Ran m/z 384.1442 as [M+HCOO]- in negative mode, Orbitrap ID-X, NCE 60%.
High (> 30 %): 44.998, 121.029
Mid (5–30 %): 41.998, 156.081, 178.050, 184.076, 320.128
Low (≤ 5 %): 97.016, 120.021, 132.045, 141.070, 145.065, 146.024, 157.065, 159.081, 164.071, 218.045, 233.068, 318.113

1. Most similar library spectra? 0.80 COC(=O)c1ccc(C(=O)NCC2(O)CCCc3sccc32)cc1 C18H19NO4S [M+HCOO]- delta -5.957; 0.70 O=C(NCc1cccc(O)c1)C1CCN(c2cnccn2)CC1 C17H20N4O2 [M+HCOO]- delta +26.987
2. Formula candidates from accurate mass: C14H22N5O3P (-0.1 ppm), C15H30ClNOS2 (+0.8 ppm), C13H23F6NS (+1.3 ppm), C20H21NO4 (-3.1 ppm); 25 CHNOPSFCl formulas within 5 ppm
3. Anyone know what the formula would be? C20H21NO4
4. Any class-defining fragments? 41.998 = cyanate
5. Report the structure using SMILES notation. COC(=O)c1ccc(C(=O)NCC2(O)CCc3ccccc3C2)cc1
